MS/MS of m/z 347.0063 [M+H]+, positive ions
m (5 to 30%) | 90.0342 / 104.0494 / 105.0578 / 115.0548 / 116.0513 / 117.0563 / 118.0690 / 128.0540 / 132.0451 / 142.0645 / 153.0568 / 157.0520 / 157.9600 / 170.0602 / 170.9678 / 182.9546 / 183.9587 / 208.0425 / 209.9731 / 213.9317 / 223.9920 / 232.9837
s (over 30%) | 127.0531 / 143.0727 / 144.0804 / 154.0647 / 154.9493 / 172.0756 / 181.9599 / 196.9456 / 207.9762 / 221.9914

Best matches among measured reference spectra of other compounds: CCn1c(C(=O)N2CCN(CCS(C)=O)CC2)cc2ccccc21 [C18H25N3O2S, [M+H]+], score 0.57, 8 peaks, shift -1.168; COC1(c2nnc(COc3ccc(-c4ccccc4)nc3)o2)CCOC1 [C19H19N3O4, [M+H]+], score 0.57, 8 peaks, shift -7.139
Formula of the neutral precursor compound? C12H15BrN2O3S
Formula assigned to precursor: C12H16BrN2O3S+
Which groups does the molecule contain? amide, sulfone, aniline nitrogen, benzene ring, pyrrolidine, aryl bromide
Candidate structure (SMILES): C1C(C(N)=O)CCN1c1c(Br)cccc1S(C)(=O)=O
MS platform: Bruker timsTOF Pro 2
CE: 60 eV
Collision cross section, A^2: 159.8
